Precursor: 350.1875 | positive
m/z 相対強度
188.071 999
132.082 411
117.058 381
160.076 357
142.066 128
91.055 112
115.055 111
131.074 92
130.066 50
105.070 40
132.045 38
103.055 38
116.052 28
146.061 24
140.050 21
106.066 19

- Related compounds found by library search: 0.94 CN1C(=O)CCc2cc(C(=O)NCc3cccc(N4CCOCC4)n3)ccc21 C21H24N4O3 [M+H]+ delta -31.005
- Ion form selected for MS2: [M+H]+
- What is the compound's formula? C21H23N3O2
- Which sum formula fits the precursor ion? C21H24N3O2+
- Assign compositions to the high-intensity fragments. 188.071 C11H10NO2+; 132.082 C9H10N+; 117.058 C8H7N+
- Product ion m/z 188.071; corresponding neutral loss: C10H14N2
- Elucidated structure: CN1C(=O)CCc2cc(C(=O)NCC3(c4ccccn4)CCC3)ccc21
- Instrument: Bruker timsTOF Pro 2
- CE: 60 eV
- CCS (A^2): 192.1
